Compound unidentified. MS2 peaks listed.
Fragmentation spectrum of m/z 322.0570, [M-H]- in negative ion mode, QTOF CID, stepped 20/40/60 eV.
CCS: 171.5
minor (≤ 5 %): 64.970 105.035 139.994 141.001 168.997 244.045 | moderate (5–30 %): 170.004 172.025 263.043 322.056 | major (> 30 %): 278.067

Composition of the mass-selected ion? C12H14F2NO5S-
How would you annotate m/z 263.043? C10H11F2NO3S-
What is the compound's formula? C12H15F2NO5S
Double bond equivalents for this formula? 5
What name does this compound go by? 4-[(2,2-difluoroethyl)(ethyl)sulfamoyl]-3-methoxybenzoic acid
Q: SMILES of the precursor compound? CCN(CC(F)F)S(=O)(=O)c1ccc(C(=O)O)cc1OC
